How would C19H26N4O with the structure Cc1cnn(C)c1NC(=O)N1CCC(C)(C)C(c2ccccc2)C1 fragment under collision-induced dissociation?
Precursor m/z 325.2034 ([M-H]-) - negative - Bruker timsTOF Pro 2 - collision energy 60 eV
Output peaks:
m/z | int | Ion
:--- | :--- | :---
197.0285 | 12 | 
170.0971 | 10 | C12H12N-
136.0488 | 9 | 
119.0503 | 4 | C8H7O-
110.0721 | 100 | C5H8N3-
109.0410 | 4 | C5H5N2O-
108.0570 | 4 | C5H6N3-
106.0412 | 6 | C5H4N3-
103.0539 | 3 | C8H7-
95.0485 | 88 | C6H7O-
93.0447 | 4 | C5H5N2-
91.0550 | 29 | C7H7-
82.0653 | 4 | C5H8N-
80.0528 | 3 | 
79.0295 | 18 | C4H3N2-
